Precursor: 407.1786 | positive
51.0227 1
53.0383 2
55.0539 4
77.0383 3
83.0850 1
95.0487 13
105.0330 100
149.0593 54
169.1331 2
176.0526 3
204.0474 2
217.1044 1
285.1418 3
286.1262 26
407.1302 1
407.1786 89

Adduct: [M+H]+
Neutral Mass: 406.1715
Candidate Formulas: C24H26N2O2S (-0.4 ppm), C10H31N8O3PS2 (+3.7 ppm), C13H28F2N4O6S (+3.8 ppm), C14H27FN8OS2 (-4.9 ppm); 68 CHNOPSFCl formulas within 5 ppm
Formula: C24H26N2O2S
Precursor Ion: C24H27N2O2S+
Fragments: 286.1262 C17H20NOS+; 105.0330 C7H5O+; 55.0539 C4H7+
Diagnostic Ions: 105.0330 = benzoyl; 77.0383 = phenyl
Rdbe: 13
Smiles: O=C(N=c1scc(-c2ccc(C3CCCCC3)cc2)n1CCO)c1ccccc1
Instrument: Orbitrap ID-X
Collision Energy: stepped or merged NCE 20/45/60
